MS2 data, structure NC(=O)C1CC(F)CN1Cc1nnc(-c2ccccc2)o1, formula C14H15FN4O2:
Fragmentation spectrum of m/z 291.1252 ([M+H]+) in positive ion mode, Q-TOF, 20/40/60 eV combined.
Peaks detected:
291.126 38 C14H16FN4O2+
246.104 420 C13H13FN3O+
226.098 122 C13H12N3O+
159.056 37 C9H7N2O+
145.078 686 C6H10FN2O+
117.083 28 C5H10FN2+
105.034 124
103.055 53
88.056 999 C4H7FN+
77.039 44
68.050 92 C4H6N+
